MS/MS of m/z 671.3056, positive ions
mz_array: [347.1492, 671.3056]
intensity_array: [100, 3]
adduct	[2M+Na]+
formula	C18H20N4O2
instrument	Bruker timsTOF Pro 2
collision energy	stepped 20/40/60 eV
ccs	262.1
